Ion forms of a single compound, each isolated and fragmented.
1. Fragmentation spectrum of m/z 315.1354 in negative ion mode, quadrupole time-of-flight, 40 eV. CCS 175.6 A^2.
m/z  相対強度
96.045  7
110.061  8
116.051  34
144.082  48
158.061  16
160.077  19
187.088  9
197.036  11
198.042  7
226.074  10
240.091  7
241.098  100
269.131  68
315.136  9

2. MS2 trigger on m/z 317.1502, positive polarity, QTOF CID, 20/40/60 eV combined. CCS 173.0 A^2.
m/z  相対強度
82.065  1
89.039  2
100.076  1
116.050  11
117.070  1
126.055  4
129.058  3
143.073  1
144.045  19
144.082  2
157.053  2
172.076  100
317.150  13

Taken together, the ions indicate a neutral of 316.1427 from 315.1354 as [M-H]-, 316.1429 from 317.1502 as [M+H]+.
{"formula": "C17H20N2O4", "fragments": "from the [M+H]+ precursor, 172.076 C11H10NO+; 144.045 C9H6NO+; 126.055 C6H8NO2+; 116.050 C8H6N+", "smiles": "CCn1cc(C(=O)N2CCCC(O)(C(=O)O)C2)c2ccccc21"}
